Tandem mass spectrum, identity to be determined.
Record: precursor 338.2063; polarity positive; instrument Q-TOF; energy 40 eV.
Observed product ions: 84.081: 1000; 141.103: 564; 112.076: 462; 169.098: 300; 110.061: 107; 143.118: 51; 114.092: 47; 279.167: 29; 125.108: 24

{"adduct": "[M+H]+", "precursor_ion": "C15H27F3N3O2+", "fragments": "141.103 C7H13N2O+, 112.076 C6H10NO+, 84.081 C5H10N+", "diagnostic_ions": "84.081 = tetrahydropyridinium (piperidine type)", "formula": "C15H26F3N3O2", "groups": "amide; urea; piperidine; trifluoromethyl", "smiles": "CNC(=O)C1CCCN(C(=O)NC(CC(C)(C)C)C(F)(F)F)C1"}
